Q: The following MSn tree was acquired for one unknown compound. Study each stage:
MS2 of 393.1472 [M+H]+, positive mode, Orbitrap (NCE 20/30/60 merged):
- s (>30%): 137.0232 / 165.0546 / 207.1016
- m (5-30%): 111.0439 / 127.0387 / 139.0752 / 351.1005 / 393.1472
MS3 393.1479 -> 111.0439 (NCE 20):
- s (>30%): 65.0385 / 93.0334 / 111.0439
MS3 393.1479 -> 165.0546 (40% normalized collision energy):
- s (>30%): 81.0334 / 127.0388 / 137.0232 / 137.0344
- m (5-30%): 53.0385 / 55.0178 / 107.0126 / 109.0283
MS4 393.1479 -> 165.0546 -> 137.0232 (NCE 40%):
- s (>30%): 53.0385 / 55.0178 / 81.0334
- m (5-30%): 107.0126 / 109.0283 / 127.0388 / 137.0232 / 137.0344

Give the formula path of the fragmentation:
C19H25N2O5S+ -(C10H16N2O2S)-> C9H9O3+ -(C2H4)-> C7H5O3+
Formula	C19H24N2O5S
Smiles	CCCOc1ccc(C(=O)Nc2cccc(NS(C)(=O)=O)c2)cc1OCC
